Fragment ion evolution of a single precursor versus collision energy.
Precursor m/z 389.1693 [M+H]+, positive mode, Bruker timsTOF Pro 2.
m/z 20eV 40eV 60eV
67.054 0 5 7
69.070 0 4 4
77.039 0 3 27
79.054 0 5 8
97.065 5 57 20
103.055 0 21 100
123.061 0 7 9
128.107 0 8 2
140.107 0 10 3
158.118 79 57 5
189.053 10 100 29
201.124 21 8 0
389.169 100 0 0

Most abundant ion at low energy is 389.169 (C18H24F3N2O4+); at high energy it is 103.055 (C8H7+).
Determine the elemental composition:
C18H23F3N2O4
What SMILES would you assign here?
CC(NC(=O)N1CCOC2(CCOCC2)C1)c1ccc(OC(F)(F)F)cc1
Which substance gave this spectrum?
N-[(1S)-1-[4-(trifluoromethoxy)phenyl]ethyl]-1,9-dioxa-4-azaspiro[5.5]undecane-4-carboxamide
